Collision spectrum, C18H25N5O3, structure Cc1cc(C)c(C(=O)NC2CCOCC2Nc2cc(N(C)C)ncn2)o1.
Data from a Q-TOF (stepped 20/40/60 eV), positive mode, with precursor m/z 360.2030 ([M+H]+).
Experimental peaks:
M/Z, I(rel), label
123.0448, 34, C7H7O2+
139.0986, 9, C6H11N4+
163.0988, 5, C8H11N4+
191.1302, 9, C10H15N4+
221.1407, 17, C11H17N4O+
264.1465, 41, C12H18N5O2+
342.1936, 32, C18H24N5O2+
360.2047, 100, C18H26N5O3+
CCS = 189.9
